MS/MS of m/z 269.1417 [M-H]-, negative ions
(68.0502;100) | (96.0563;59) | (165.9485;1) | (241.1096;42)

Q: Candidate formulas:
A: C13H23N2O2P (-2.7 ppm), C15H18N4O (+3.4 ppm), C9H20F2N4O3 (-5.1 ppm), C10H24FN2O3P (-7.0 ppm), C12H24F2O2S (+9.1 ppm); 16 CHNOPSFCl formulas within 10 ppm
Q: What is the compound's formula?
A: C15H18N4O
Q: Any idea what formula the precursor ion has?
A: C15H17N4O-
Q: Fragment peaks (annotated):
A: 241.1096 C13H13N4O-; 96.0563 C4H6N3-; 68.0502 C4H6N-
Q: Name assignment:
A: N-[(2,3-dihydro-1H-inden-2-yl)methyl]-1-ethyl-1H-1,2,3-triazole-5-carboxamide
Q: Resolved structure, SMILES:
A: CCn1nncc1C(=O)NCC1Cc2ccccc2C1
Q: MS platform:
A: Bruker timsTOF Pro 2
Q: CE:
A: 40 eV
